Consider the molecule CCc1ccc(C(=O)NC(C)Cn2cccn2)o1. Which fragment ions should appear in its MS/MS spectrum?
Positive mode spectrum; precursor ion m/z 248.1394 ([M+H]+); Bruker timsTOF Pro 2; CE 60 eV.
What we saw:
65.039/8
67.055/10
80.026/10
107.036/2
108.021/16
122.060/3
123.045/100
Collision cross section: 157.2
